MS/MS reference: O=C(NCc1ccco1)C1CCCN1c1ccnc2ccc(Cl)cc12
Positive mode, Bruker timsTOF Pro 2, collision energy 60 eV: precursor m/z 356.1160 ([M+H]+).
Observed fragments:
* 81.0347:3
* 156.0690:3
* 163.0189:15
* 168.0688:11
* 169.0765:14
* 177.0346:66
* 179.0366:5
* 190.0410:4
* 191.0385:5
* 195.0921:3
* 203.0376:100
* 205.0426:4
* 231.0693:9
CCS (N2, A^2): 181.2
